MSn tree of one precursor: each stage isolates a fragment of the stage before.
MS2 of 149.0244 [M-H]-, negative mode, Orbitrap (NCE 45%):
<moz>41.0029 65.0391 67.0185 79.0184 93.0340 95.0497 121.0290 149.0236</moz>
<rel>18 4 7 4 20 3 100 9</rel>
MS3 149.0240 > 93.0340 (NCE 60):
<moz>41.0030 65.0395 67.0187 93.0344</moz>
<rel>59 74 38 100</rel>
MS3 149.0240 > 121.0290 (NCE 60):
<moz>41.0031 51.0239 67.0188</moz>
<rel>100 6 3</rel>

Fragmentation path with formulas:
C8H5O3- -(C2O2)-> C6H5O-
C8H5O3- -(CO)-> C7H5O2-
- MolecularFormula: C8H6O3
- Into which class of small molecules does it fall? Organoheterocyclic compounds / Benzofurans
- Common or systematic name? 6-hydroxybenzofuran-3(2H)-one
- 2D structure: O=C1COc2cc(O)ccc21
